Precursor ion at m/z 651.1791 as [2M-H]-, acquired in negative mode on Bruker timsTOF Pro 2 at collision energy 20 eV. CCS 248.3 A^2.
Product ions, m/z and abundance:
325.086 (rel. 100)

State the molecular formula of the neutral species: C14H18N2O5S
For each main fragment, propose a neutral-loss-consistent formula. 325.086 C14H17N2O5S-
